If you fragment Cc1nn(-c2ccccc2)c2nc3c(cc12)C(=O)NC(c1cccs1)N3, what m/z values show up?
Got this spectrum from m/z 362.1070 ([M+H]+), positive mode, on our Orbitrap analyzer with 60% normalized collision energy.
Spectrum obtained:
mz_values: [112.0217, 155.0605, 169.0763, 182.0715, 196.0871, 206.0716, 223.0981, 251.0928]
intensity_values: [7, 27, 11, 19, 100, 9, 18, 64]
ion: ["C5H6NS+", null, null, null, null, "C13H8N3+", "C13H11N4+", "C14H11N4O+"]
